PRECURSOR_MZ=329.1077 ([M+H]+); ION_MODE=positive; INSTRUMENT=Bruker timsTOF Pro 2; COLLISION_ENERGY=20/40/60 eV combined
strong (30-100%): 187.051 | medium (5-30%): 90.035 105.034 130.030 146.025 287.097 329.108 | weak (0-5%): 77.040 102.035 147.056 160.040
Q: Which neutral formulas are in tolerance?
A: C16H16N4O2S (+3.1 ppm), C15H18ClF5 (-3.9 ppm), C10H21N2O8P (-9.5 ppm); 72 CHNOPSFCl formulas within 10 ppm
Q: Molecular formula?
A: C16H16N4O2S
Q: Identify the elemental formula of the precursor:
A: C16H17N4O2S+
Q: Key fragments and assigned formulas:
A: 187.051 C10H7N2O2+, 130.030 C8H4NO+, 90.035 C6H4N+
Q: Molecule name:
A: 2-(5-methyl-1,3,4-oxadiazol-2-yl)-N-(4-propyl-1,3-thiazol-2-yl)benzamide
Q: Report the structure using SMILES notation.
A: CCCc1csc(NC(=O)c2ccccc2-c2nnc(C)o2)n1
